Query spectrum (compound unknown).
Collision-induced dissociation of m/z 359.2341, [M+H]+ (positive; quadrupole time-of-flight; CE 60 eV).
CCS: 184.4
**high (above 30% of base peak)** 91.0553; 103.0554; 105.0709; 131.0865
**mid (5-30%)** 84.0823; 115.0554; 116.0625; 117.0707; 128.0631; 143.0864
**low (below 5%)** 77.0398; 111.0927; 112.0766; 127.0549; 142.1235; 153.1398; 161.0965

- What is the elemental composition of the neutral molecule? C21H30N2O3
- Elucidated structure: CCCNC(=O)C1CCCN(C(=O)C2(c3ccccc3)CCOCC2)C1
